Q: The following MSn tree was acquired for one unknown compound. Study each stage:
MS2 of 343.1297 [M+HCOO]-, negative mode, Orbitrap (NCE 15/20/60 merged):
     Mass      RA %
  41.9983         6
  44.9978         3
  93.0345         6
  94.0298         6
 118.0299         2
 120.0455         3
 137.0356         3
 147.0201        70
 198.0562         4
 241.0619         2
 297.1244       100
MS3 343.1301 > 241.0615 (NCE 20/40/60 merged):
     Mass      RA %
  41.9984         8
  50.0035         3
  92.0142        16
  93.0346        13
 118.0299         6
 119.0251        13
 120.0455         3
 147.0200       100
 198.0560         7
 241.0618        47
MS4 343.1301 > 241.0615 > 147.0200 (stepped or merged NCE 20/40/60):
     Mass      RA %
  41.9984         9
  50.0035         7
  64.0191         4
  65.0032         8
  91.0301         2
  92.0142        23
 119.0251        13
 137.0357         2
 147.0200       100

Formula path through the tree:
C18H19N2O5- -(C5H10O2)-> C13H9N2O3- -(C6H6O)-> C7H3N2O2-
What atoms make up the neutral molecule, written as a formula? C17H18N2O3. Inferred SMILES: C1C(NC(=O)c2cc[nH]c(=O)c2)c2ccccc2OC1(C)C.
